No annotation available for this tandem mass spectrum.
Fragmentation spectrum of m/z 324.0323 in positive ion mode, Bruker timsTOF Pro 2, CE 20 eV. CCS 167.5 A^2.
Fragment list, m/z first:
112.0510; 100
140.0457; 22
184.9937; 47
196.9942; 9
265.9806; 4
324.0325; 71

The [M+H]+ assignment implies a neutral mass of 324.0323 - 1.0073 = 323.0250 Da.
Taking C12H10ClN5O2S from the 83 candidates at 10 ppm (+2.0 ppm error, RDBE 10).
What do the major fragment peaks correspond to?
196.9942 C8H6ClN2S+, loss of C4H5N3O2
184.9937 C7H6ClN2S+, loss of C5H5N3O2
140.0457 C5H6N3O2+, loss of C7H5ClN2S
112.0510 C4H6N3O+, loss of C8H5ClN2OS
Observed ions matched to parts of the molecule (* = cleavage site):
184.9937 *Nc1nc2c(Cl)cccc2s1
140.0457 *C(=O)Cn1ncn(C)c1=O
112.0510 *Cn1ncn(C)c1=O
Structure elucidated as Cn1cnn(CC(=O)Nc2nc3c(Cl)cccc3s2)c1=O; its formula is C12H10ClN5O2S.
